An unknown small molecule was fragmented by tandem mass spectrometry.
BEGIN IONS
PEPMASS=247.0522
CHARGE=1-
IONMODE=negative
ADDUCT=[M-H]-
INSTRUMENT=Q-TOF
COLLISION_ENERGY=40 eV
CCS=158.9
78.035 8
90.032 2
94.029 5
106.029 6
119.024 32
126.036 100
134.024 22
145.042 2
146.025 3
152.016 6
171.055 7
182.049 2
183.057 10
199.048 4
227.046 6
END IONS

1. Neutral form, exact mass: 248.0597
2. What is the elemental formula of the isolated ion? C12H8FN2O3-
3. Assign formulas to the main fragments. 134.024 C7H4NO2-, 126.036 C6H5FNO-, 119.024 C6H3N2O-
4. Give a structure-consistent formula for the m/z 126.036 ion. C6H5FNO-
5. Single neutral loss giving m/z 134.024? C5H4FNO
6. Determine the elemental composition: C12H9FN2O3
7. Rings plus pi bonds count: 9
8. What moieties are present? amide; phenol; benzene ring; pyridine; aryl fluoride
9. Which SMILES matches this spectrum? O=C(Nc1cccc(O)c1F)c1ncccc1O
